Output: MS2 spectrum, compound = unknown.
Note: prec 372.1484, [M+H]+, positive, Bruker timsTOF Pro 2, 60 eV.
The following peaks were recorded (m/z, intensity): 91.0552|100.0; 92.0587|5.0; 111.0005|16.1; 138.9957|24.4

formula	C20H22ClN3O2
smiles	O=C(CNC(=O)c1cccc(Cl)c1)NC1CCN(Cc2ccccc2)C1
